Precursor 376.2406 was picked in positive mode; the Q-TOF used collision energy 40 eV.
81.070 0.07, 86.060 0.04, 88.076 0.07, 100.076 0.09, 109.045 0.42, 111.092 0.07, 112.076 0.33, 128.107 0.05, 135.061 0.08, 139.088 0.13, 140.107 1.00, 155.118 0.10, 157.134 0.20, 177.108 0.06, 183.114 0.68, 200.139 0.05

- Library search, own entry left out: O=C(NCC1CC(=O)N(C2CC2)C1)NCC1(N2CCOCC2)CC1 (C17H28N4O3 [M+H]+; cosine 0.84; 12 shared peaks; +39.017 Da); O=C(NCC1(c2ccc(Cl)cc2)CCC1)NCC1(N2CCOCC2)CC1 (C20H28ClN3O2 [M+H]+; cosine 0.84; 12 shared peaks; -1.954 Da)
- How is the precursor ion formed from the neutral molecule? [M+H]+
- What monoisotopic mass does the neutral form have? 375.2322
- Candidate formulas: C23H34ClNO (+1.1 ppm), C21H30FN3O2 (+3.0 ppm), C13H29F4N7O (-9.7 ppm); 31 CHNOPSFCl formulas within 10 ppm
- Determine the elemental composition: C21H30FN3O2
- IHD? 8
- Candidate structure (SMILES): O=C(NCC1(N2CCOCC2)CC1)NC(c1cccc(F)c1)C1CCCC1
